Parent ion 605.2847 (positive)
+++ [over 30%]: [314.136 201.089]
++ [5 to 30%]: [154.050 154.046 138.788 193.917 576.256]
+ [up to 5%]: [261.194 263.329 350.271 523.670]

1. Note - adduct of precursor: [2M+Na]+
2. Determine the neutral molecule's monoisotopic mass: 291.1471
3. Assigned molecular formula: C16H21NO4
4. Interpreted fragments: 314.136 C16H21NNaO4+; 154.050 C7H8NO3+; 154.046 C5H9NNaO3+
5. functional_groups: carboxylic acid; amide; benzene ring; morpholine
6. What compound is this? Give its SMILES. OC(=O)C1COCCN1C(=O)CCc1ccc(C)cc1C
7. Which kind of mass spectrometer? Bruker timsTOF Pro 2
8. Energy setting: 60 eV
9. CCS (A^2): 222.9
